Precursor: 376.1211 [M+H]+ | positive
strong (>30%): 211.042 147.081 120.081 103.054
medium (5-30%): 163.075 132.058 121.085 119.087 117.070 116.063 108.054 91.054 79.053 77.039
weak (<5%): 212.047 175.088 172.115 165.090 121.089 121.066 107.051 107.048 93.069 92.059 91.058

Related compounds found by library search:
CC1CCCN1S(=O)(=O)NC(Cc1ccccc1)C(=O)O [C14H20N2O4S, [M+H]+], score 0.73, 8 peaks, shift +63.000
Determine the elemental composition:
C19H21NO5S
Major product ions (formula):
211.042 C10H11O3S+, 147.081 C10H11O+, 132.058 C9H8O+, 120.081 C8H10N+, 119.087 C9H11+, 103.054 C8H7+, 91.054 C7H7+, 79.053 C6H7+
What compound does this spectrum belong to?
(2S)-2-(2,2-dimethyl-2,3-dihydro-1-benzofuran-5-sulfonamido)-3-phenylpropanoic acid
2D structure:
CC1(C)Cc2cc(S(=O)(=O)NC(Cc3ccccc3)C(=O)O)ccc2O1
Which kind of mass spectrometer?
Bruker timsTOF Pro 2
Energy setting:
stepped 20/40/60 eV
Collision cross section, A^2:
192.8
